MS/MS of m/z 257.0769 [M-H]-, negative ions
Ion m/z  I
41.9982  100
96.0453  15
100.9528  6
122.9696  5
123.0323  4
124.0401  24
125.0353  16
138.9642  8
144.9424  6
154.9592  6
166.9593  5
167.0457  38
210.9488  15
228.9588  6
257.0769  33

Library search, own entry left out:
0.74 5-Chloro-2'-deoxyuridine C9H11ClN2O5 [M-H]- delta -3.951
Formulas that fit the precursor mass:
C11H12F6 (-0.6 ppm), C12H19O2PS (-0.6 ppm), C10H14N2O6 (-3.9 ppm); 12 CHNOPSFCl formulas within 5 ppm
Chemical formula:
C10H14N2O6
Losses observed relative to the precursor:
C5H8O4 (an anhydropentose) to 125.0353
Can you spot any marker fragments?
41.9982 = cyanate
Which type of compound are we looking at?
Nucleosides, nucleotides, and analogues > Pyrimidine nucleosides
Structure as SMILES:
Cc1cn(C2OC(CO)C(O)C2O)c(=O)[nH]c1=O
Identity:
5-Methyluridine
Where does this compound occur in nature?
Ctenodiscus crispatus
Instrument:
Orbitrap ID-X, MSn scans merged into one pseudo-MS2
Which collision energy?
merged NCE 20/30/40/60
